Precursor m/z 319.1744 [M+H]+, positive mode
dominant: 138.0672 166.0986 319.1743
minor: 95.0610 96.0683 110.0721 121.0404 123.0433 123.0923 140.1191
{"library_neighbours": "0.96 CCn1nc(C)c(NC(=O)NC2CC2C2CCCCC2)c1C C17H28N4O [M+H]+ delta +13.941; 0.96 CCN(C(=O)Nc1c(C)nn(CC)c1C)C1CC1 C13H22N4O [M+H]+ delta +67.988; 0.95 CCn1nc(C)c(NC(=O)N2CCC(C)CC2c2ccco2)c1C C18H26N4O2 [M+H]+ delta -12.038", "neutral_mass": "318.1667", "formula": "C14H21F3N4O", "fragments": "166.0986 C8H12N3O+, 138.0672 C6H8N3O+", "smiles": "CCn1nc(C)c(NC(=O)NC(C)(C2CC2)C(F)(F)F)c1C", "instrument": "Bruker timsTOF Pro 2", "collision_energy": "20/40/60 eV combined", "ccs": "175.0"}
